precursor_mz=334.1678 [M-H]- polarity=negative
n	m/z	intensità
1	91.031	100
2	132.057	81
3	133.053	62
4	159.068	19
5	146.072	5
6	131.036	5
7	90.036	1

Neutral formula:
C19H21N5O
Key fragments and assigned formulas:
159.068 C8H7N4-; 146.072 C8H8N3-; 133.053 C6H5N4-; 132.057 C7H6N3-; 131.036 C6H3N4-
Suggested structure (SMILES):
Cc1ccc(C(=O)N2CCC(Nc3ncnn4cccc34)CC2)cc1
Compound:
1-(4-methylbenzoyl)-N-{pyrrolo[2,1-f][1,2,4]triazin-4-yl}piperidin-4-amine
Instrument:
Bruker timsTOF Pro 2
Energy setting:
60 eV
CCS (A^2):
191.2
